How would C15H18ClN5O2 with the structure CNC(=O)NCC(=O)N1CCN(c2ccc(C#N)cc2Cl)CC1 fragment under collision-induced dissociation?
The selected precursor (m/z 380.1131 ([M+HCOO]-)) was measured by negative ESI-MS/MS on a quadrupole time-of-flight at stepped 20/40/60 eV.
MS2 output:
113.0349 ... 44, 151.0067 ... 12, 220.0651 ... 100, 380.1125 ... 12
